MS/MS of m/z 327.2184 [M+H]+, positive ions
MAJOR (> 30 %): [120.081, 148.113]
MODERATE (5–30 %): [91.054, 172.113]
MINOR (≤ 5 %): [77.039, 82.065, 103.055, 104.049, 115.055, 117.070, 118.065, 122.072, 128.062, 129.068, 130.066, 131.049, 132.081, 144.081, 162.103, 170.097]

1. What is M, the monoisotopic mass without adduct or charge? 326.2107
2. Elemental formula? C19H26N4O
3. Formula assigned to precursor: C19H27N4O+
4. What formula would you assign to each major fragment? 172.113 C12H14N+; 170.097 C12H12N+; 148.113 C10H14N+; 120.081 C8H10N+; 91.054 C7H7+
5. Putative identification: 2-[ethyl(methyl)amino]-2-phenyl-1-{2-[(1H-pyrazol-1-yl)methyl]pyrrolidin-1-yl}ethan-1-one
6. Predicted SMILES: c1ccn(CC2CCCN2C(=O)C(c2ccccc2)N(C)CC)n1
7. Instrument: Bruker timsTOF Pro 2
8. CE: 60 eV
9. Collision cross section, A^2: 173.0
